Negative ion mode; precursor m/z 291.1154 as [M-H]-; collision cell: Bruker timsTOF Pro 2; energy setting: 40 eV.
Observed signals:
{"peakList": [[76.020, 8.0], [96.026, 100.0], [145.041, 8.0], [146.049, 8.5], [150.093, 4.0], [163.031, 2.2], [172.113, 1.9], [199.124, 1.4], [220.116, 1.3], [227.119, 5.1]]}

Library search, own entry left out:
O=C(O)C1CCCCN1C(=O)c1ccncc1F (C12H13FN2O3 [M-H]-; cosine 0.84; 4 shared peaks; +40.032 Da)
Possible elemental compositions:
C15H17FN2O3 (+1.2 ppm), C13H19F3N2S (+2.0 ppm), C12H18F2N2O4 (-2.7 ppm), C10H18ClFN6O (+4.1 ppm), C13H17ClN6 (+8.1 ppm); 30 CHNOPSFCl formulas within 10 ppm
What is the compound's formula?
C15H17FN2O3
Label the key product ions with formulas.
227.119 C14H15N2O-, 146.049 C8H6N2O-, 145.041 C8H5N2O-, 96.026 C5H3FN-
What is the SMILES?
O=C(O)C1CC2CCCCC2N1C(=O)c1cncc(F)c1
